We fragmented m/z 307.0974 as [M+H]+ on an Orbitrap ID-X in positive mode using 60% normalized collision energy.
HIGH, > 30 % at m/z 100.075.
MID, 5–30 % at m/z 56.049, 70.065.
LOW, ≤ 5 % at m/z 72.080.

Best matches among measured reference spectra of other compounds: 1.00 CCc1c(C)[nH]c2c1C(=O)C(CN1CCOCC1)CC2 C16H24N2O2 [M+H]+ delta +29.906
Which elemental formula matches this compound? C12H14N6O2S
Annotated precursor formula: C12H15N6O2S+
Which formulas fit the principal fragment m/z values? 100.075 C5H10NO+; 70.065 C4H8N+; 56.049 C3H6N+
Putative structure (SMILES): Cc1cc(-c2nn3c(CN4CCOCC4)nnc3s2)no1
